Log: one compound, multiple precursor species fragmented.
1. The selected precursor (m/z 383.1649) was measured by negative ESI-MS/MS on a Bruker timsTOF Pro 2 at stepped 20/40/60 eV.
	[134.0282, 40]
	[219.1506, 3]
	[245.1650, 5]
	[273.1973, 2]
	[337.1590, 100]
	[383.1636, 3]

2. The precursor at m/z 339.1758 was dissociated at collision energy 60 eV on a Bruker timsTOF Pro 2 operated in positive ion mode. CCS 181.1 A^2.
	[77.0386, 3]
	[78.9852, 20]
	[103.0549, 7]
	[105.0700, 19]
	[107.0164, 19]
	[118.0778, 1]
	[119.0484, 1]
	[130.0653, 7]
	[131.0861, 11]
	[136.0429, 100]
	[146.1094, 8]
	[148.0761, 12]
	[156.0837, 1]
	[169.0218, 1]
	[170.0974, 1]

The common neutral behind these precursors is 338.1667 from 383.1649 as [M+HCOO]-, 338.1685 from 339.1758 as [M+H]+.
1. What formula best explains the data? C17H26N2O3S
2. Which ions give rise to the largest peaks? from the [M+H]+ precursor, 148.0761 C9H10NO+; 136.0429 C4H10NO2S+; 107.0164 C3H7O2S+; 105.0700 C8H9+; 78.9852 CH3O2S+
3. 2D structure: CC(C)(C)c1ccc(CCNC(=O)N2CCS(=O)(=O)CC2)cc1
